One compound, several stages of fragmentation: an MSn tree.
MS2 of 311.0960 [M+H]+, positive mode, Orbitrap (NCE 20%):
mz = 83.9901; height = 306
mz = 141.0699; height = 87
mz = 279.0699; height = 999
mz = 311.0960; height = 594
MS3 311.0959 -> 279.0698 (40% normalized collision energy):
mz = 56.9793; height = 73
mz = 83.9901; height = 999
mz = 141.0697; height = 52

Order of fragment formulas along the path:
C16H15N4OS+ -(CH4O)-> C15H11N4S+
{"formula": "C16H14N4OS", "smiles": "c1ccc2cccc(Cc3nn4c(COC)nnc4s3)c2c1", "name": "3-(methoxymethyl)-6-(naphthalen-1-ylmethyl)-[1,2,4]triazolo[3,4-b][1,3,4]thiadiazole"}
